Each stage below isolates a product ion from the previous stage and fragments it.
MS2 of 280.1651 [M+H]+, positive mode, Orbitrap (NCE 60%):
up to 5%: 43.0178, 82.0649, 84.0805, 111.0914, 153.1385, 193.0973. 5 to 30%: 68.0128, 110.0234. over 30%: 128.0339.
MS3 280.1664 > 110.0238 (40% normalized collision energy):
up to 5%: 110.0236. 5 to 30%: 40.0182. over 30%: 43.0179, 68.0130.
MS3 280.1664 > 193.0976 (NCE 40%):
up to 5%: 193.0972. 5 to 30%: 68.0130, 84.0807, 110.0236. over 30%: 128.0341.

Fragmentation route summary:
C14H22N3O3+ -(C9H18N2O)-> C5H4NO2+
C14H22N3O3+ -(C4H9NO)-> C10H13N2O2+
1. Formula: C14H21N3O3
2. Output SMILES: CCCNC(=O)C1CCCN(C(=O)c2ncoc2C)C1
